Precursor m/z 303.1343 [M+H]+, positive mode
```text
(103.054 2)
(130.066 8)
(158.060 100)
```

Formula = C16H18N2O4
Diagnostic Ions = 130.066 = indolylmethyl (quinolinium)
Smiles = Cn1cc(C(=O)N2CCOCC2CC(=O)O)c2ccccc21
Instrument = Bruker timsTOF Pro 2
Collision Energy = 40 eV
Ccs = 166.1
